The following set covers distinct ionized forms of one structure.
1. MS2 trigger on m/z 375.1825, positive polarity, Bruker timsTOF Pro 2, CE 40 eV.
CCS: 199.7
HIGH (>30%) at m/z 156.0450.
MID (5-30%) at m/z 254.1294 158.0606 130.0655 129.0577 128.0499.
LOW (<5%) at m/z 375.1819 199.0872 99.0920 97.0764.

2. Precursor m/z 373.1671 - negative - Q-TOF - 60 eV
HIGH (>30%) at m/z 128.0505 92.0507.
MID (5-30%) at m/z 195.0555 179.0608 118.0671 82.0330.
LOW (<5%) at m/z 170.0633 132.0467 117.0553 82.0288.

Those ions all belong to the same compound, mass 374.1752 from 375.1825 as [M+H]+; 374.1744 from 373.1671 as [M-H]-.
Molecular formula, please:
C22H22N4O2
Peak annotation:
from the [M-H]- precursor, 179.0608 C12H7N2-; 170.0633 C11H8NO-; 128.0505 C9H6N-; 118.0671 C8H8N-; 92.0507 C6H6N-
Connectivity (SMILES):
c1(NC(=O)CN2CCN(C(=O)c3ccc4ncccc4c3)CC2)ccccc1
